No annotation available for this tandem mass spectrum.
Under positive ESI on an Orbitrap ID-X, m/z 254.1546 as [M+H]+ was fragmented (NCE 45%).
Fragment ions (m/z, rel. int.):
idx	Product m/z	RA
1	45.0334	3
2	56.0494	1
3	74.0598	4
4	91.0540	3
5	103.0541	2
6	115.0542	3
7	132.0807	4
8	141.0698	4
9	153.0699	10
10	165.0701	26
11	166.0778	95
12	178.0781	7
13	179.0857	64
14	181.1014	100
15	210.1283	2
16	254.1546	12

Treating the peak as [M+H]+ leaves a neutral of 254.1546 - 1.0073 = 253.1473 Da.
Within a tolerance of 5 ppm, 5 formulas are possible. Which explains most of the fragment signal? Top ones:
C14H20FNO2 -1.9 ppm, 6%
C17H19NO +2.6 ppm, 100%
C7H17F2N7O +4.2 ppm, 99%
The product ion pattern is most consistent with C17H19NO (mass error +2.6 ppm, RDBE 9).
Fragment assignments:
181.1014 C14H13+, loss of C3H7NO
179.0857 C14H11+, loss of C3H9NO
166.0778 C13H10+, loss of C4H10NO
165.0701 C13H9+, loss of C4H11NO
153.0699 C12H9+, loss of C5H11NO
Bond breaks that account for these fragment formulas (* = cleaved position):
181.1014 *Cc1ccccc1C(*)c1ccccc1
179.0857 *Cc1ccccc1C(*)c1ccccc1
166.0778 *c1ccccc1C(*)c1ccccc1
165.0701 *c1ccccc1C(*)c1ccccc1
Everything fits Nefopam, C17H19NO, SMILES CN1CCOC(c2ccccc2)c2ccccc2C1.
Which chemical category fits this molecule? Organonitrogen compounds / Amines
